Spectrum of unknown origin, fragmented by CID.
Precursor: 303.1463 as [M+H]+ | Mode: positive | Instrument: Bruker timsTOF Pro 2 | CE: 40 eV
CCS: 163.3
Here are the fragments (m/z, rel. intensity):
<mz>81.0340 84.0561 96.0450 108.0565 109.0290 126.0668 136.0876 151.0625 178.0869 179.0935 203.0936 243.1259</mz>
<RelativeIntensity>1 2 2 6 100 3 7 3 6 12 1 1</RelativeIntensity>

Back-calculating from [M+H]+, 303.1463 - 1.0073 yields a neutral mass of 302.1390 Da.
My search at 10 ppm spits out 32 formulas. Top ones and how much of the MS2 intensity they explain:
C12H19FN4O4 0.0 ppm, 100%
C13H23N2O4P -1.7 ppm, 100%
C15H18N4O3 +3.8 ppm, 100%
Result: C15H18N4O3 (+3.8 ppm, RDBE 9). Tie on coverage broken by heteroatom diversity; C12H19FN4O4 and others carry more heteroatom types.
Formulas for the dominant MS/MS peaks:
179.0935 C8H11N4O+, loss of C7H8O2
178.0869 C10H12NO2+, loss of C5H7N3O
136.0876 C7H10N3+, loss of C8H9NO3
109.0290 C6H5O2+, loss of C9H14N4O
108.0565 C5H6N3+, loss of C10H13NO3
Candidate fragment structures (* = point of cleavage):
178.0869 *C1CCN(C(=O)c2occc2C)C1
136.0876 *c1ccn(C2CCN(*)C2)n1
109.0290 *C(=O)c1occc1C
The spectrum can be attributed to N-{1-[1-(3-methylfuran-2-carbonyl)pyrrolidin-3-yl]-1H-pyrazol-3-yl}acetamide, C15H18N4O3, CC(=O)Nc1ccn(C2CCN(C(=O)c3occc3C)C2)n1.
